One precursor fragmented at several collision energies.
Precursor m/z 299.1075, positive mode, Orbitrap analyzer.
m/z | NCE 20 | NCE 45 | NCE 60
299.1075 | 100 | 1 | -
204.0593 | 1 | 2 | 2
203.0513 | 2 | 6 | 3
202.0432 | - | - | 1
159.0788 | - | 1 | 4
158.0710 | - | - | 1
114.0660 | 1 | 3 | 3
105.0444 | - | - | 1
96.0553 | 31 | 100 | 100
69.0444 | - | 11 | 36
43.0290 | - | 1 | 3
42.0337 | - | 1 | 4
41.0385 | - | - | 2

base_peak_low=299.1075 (C14H15N6S+); base_peak_high=96.0553 (C4H6N3+)
adduct	[M+H]+
fragments	96.0553 C4H6N3+
formula	C14H14N6S
smiles	c1(C)cc(SCc2cnn(C)n2)nc(-c2ccccn2)n1
